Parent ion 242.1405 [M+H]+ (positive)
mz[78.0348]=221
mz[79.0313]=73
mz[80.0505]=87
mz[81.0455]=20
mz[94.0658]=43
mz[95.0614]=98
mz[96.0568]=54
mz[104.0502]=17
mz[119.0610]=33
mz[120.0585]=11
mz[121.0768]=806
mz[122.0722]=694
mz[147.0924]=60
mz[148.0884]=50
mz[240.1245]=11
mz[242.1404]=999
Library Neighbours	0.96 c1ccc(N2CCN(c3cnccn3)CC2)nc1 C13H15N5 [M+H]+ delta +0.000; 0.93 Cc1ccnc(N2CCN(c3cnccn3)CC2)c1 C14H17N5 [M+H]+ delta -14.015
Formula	C13H15N5
Precursor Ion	C13H16N5+
Fragments	147.0924 C9H11N2+, 122.0722 C6H8N3+, 121.0768 C7H9N2+, 96.0568 C4H6N3+, 95.0614 C5H7N2+, 80.0505 C5H6N+, 79.0313 C4H3N2+, 78.0348 C5H4N+
Groups	pyridine; piperazine; pyrimidine
Smiles	C1CN(c2ncccn2)CCN1c1ccccn1
Instrument	Bruker timsTOF Pro 2
Collision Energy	20/40/60 eV combined
Ccs	155.1
